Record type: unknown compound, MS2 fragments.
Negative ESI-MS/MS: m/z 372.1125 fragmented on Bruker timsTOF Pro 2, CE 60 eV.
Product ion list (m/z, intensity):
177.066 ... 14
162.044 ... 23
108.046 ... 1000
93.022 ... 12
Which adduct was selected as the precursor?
[M-H]-
Proposed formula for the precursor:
C19H19ClN3O3-
Annotated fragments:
108.046 C6H6NO-
What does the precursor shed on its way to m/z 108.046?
C13H13ClN2O2
Elemental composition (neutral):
C19H20ClN3O3
What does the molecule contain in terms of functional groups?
amide; benzene ring; pyridine; aryl chloride
Best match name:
6-[4-(4-chlorobenzoyl)-1,4-diazepane-1-carbonyl]-4-methylpyridin-2-ol
Resolved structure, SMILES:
Cc1cc(O)nc(C(=O)N2CCCN(C(=O)c3ccc(Cl)cc3)CC2)c1
